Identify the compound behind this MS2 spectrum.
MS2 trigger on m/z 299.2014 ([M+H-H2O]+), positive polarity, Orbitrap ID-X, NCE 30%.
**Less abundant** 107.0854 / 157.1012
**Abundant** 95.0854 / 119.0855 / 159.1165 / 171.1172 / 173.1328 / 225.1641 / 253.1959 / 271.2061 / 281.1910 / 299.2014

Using [M+H-H2O]+, the arithmetic 299.2014 + 17.0033 gives 316.2047 Da for M.
There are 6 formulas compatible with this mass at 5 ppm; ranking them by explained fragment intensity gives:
C20H28O3 +2.7 ppm, 100%
C10H26F2N6O3 +3.9 ppm, 68%
C17H29FO4 -0.9 ppm, 55%
Scoring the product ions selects C20H28O3 (mass error +2.7 ppm, RDBE 7).
What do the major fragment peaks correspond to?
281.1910 C20H25O+, loss of water (H2O)
271.2061 C19H27O+, loss of carbon monoxide (CO)
253.1959 C19H25+, loss of CH2O2
225.1641 C17H21+, loss of C3H6O2 (methyl acetate or propionic acid)
Conclusion: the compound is C=C1C2=CC(O)C(C)C1(C)CCC(C)=CCCC1(C)OC1C2=O, formula C20H28O3.
Chemical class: Organooxygen compounds / Alcohols and polyols
Reported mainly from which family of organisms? Didymellaceae
